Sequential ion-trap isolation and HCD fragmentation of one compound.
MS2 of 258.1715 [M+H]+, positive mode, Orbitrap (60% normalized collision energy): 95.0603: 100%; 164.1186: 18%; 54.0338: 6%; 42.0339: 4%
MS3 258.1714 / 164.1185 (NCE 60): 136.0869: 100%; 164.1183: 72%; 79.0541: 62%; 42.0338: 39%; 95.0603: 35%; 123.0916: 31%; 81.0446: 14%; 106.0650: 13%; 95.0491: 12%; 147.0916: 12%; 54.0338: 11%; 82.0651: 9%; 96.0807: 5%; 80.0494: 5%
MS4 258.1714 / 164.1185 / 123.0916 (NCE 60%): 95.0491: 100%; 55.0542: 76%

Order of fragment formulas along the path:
C14H20N5+, minus C5H6N2 gives C9H14N3+, minus C2H3N gives C7H11N2+
Formula: C14H19N5
Name: 2-methyl-N-[(1-methyl-1H-pyrazol-4-yl)methyl]-5,6,7,8-tetrahydroquinazolin-4-amine
Smiles: n1c(C)nc2c(c1NCc1cnn(C)c1)CCCC2
